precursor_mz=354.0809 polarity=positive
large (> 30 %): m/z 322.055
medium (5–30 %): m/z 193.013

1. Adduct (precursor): [M+H]+
2. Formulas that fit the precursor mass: C16H16FNO5S (+0.9 ppm), C13H21Cl2N3O2S (+1.3 ppm), C11H20ClN5O2S2 (-3.0 ppm); 108 CHNOPSFCl formulas within 10 ppm
3. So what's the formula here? C16H16FNO5S
4. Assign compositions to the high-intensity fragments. 322.055 C15H13FNO4S+
5. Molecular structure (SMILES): COCc1c(C(=O)N2CCOCC2C(=O)O)sc2cccc(F)c12
6. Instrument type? Bruker timsTOF Pro 2
7. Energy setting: 20 eV
8. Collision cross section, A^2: 172.8
